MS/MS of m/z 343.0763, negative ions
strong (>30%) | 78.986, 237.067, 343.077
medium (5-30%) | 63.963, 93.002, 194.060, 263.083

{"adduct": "[M-H]-", "neutral_mass": "344.0831", "formula": "C17H16N2O4S", "precursor_ion": "C17H15N2O4S-", "fragments": "263.083 C16H11N2O2-; 237.067 C14H9N2O2-; 78.986 CH3O2S-", "smiles": "CS(=O)(=O)CCNC(=O)c1ccc2noc(-c3ccccc3)c2c1", "instrument": "Bruker timsTOF Pro 2", "collision_energy": "20 eV", "ccs": "184.7"}
